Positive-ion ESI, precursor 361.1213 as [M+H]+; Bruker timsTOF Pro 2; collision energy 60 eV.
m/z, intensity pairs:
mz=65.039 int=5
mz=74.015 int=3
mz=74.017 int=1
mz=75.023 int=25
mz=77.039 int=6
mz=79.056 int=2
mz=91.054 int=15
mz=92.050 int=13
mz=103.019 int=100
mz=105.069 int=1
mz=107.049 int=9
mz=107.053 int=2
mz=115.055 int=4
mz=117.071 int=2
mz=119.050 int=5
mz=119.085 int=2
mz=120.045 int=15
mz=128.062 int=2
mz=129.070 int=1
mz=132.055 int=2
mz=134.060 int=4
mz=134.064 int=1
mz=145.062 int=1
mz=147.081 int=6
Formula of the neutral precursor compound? C18H20N2O4S
Which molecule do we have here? 4-[methyl({[4-(prop-2-en-1-yloxy)phenyl]methyl})sulfamoyl]benzamide
Propose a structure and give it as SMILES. c1(C(N)=O)ccc(S(=O)(=O)N(C)Cc2ccc(OCC=C)cc2)cc1
